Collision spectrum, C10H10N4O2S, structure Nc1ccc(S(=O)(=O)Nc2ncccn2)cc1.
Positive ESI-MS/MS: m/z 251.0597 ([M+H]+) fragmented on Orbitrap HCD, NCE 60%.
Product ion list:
MZ:65.0384; rel_int:56.4,
MZ:80.0493; rel_int:10.7,
MZ:92.0493; rel_int:100.0; ion:C6H6N+,
MZ:93.0572; rel_int:3.1; ion:C6H7N+,
MZ:94.0649; rel_int:4.0; ion:C6H8N+,
MZ:96.0554; rel_int:35.5; ion:C4H6N3+,
MZ:108.0443; rel_int:85.1,
MZ:110.0599; rel_int:32.0
